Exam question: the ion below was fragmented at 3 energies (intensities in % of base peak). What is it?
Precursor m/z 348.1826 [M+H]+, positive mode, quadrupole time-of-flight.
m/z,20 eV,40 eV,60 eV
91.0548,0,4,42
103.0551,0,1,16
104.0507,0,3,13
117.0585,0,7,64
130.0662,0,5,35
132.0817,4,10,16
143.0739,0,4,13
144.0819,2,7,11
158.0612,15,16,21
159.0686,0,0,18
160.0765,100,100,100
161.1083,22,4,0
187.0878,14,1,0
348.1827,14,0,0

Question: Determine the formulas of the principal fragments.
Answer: 187.0878 C11H11N2O+, 161.1083 C10H13N2+, 160.0765 C10H10NO+, 159.0686 C8H7N4+, 158.0612 C10H8NO+, 144.0819 C10H10N+, 143.0739 C10H9N+, 132.0817 C9H10N+
Question: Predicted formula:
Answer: C20H21N5O
Question: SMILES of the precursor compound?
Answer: Cc1ccc(-n2cc(C(=O)N3CCN(c4ccccc4)CC3)nn2)cc1
